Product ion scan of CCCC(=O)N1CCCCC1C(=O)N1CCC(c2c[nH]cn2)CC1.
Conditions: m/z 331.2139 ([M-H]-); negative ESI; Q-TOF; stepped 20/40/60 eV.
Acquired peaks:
93.0458 3 (C5H5N2-); 106.0536 6 (C6H6N2-); 121.0764 21 (C7H9N2-); 148.0878 5 (C8H10N3-); 150.1035 82 (C8H12N3-); 180.1027 4 (C10H14NO2-); 261.1726 6 (C14H21N4O-); 331.2140 100 (C18H27N4O2-)
CCS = 188.7
